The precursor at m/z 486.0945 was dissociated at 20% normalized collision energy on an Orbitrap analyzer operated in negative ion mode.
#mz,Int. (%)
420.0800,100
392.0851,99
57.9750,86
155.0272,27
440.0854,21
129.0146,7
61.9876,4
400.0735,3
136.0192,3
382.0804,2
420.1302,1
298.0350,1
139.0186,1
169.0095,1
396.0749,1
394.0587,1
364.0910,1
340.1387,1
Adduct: [M+HCOO]-
Neutral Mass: 441.0959
Formula: C22H17F2N3O3S
Smiles: Cc1nc2scc(-c3cccc(NC(=O)COc4ccc(F)cc4F)c3)n2c(=O)c1C
